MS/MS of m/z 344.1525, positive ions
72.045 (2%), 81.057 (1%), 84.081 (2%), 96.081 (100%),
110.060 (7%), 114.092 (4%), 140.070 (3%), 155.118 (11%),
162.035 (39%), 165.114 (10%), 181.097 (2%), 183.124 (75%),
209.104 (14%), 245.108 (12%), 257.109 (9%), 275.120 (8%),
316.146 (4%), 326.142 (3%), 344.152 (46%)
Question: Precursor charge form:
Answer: [M+H]+
Question: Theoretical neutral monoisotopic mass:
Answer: 343.1445
Question: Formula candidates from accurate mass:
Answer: C14H27F2NO2S2 (+0.3 ppm), C17H18FN5O2 (+2.2 ppm), C9H23ClFN9S (-5.1 ppm); 50 CHNOPSFCl formulas within 10 ppm
Question: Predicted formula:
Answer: C17H18FN5O2
Question: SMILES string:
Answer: O=C(c1cc2cc(F)ccc2[nH]1)N1CCCC(O)(Cn2ccnn2)C1
Question: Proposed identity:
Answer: 1-(5-fluoro-1H-indole-2-carbonyl)-3-[(1H-1,2,3-triazol-1-yl)methyl]piperidin-3-ol
Question: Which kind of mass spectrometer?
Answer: Bruker timsTOF Pro 2
Question: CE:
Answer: 20 eV
Question: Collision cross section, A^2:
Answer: 180.6
